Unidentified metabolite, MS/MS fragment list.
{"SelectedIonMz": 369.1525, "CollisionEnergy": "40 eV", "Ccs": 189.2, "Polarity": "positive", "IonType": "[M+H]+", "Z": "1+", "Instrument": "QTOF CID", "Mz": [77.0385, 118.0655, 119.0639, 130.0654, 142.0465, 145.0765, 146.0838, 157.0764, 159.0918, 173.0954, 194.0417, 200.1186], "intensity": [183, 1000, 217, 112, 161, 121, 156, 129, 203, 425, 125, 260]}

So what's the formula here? C20H18F2N4O. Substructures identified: lactam; aniline nitrogen; benzene ring; pyrazole; aryl fluoride. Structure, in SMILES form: Cc1c(NC2CCN(c3c(F)cccc3F)C2=O)cnn1-c1ccccc1.
